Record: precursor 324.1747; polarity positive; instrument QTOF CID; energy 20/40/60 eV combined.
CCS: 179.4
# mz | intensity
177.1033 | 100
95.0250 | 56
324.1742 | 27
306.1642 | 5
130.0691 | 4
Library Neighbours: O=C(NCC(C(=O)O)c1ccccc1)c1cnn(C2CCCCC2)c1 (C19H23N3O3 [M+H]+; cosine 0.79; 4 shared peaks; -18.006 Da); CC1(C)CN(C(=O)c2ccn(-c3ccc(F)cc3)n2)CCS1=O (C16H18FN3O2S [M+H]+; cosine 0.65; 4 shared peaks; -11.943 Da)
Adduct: [M+H]+
Formula: C16H25N3O2S
Smiles: CC1CN(C(=O)c2cnn(CC3CCCC3)c2)CCS(=O)C1
